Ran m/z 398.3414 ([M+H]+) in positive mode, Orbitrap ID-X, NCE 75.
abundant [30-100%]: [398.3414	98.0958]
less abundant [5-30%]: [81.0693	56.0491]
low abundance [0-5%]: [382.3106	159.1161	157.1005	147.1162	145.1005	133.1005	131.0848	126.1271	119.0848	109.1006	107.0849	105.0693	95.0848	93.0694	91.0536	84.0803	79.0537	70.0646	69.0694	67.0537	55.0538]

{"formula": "C27H43NO", "name": "Solanidine", "smiles": "CC1CCC2C(C)C3C(CC4C5CC=C6CC(O)CCC6(C)C5CCC43C)N2C1", "reported_from": "Solanum tuberosum, Veratrum taliense, Solanum chacoense, Fritillaria tortifolia, among others"}
